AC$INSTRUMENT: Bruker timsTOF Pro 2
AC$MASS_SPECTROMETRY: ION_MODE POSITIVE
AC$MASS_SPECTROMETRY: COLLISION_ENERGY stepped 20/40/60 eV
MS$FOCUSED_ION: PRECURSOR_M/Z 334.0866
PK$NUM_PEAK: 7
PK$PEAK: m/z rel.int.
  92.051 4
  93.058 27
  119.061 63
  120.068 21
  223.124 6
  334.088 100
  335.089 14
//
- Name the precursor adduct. [M+H]+
- What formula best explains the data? C15H15N3O4S
- Can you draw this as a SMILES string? Cc1ccc(C)c(S(=O)(=O)N2CCc3cnccc32)c1[N+](=O)[O-]
